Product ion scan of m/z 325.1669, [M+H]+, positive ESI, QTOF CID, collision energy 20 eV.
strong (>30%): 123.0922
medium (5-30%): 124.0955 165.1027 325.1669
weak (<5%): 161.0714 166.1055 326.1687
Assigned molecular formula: C18H20N4O2
Compound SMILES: Cc1n[nH]c(C)c1C(C)Cc1nc(-c2ccc3c(c2)CCO3)no1
Name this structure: 3-(2,3-dihydro-1-benzofuran-5-yl)-5-[2-(3,5-dimethyl-1H-pyrazol-4-yl)propyl]-1,2,4-oxadiazole
